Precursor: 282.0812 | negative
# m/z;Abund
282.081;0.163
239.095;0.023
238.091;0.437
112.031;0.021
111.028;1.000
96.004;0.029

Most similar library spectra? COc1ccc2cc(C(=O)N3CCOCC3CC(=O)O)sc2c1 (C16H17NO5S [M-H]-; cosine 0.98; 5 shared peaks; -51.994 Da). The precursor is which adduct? [M-H]-. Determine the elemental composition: C13H17NO4S. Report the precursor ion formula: C13H16NO4S-. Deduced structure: CCc1ccc(C(=O)N2CCOCC2CC(=O)O)s1. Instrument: Bruker timsTOF Pro 2. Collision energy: 20/40/60 eV combined.
